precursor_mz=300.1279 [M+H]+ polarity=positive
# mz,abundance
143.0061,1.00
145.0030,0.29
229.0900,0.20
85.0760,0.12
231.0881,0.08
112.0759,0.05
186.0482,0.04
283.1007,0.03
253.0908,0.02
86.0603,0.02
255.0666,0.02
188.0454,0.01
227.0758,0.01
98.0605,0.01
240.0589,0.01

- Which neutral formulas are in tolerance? C11H22FNO5S (+1.2 ppm), C10H20F2N3O3P (-1.4 ppm), C14H19ClFN3O (+1.9 ppm), C14H22ClN3S (-5.6 ppm); 30 CHNOPSFCl formulas within 10 ppm
- Molecular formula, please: C14H19ClFN3O
- Report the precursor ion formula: C14H20ClFN3O+
- Top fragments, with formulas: 229.0900 C11H15ClFN2+; 143.0061 C7H5ClF+; 85.0760 C4H9N2+
- Functional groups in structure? amide; primary amine; tertiary amine; benzene ring; piperazine; aryl fluoride; aryl chloride
- Inferred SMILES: NCCC(=O)N1CCN(Cc2c(F)cccc2Cl)CC1
- MS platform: Bruker timsTOF Pro 2
- Which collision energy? 40 eV
- CCS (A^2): 173.2
